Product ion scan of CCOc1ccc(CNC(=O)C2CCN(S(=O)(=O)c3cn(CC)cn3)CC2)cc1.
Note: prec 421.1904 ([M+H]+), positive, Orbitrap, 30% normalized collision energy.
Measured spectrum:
(135.0805, 100) "C9H11O+";(107.0491, 18) "C7H7O+";
(121.0644, 5) "C8H9O+";(376.1335, 5) "C18H22N3O4S+";
(270.0914, 3)
